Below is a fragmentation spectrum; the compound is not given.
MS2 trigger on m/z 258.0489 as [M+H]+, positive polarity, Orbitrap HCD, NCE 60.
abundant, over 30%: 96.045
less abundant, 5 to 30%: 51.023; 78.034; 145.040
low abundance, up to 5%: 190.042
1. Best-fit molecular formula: C10H6F3N3O2
2. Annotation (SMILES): O=C(O)c1cnn(-c2ccccn2)c1C(F)(F)F
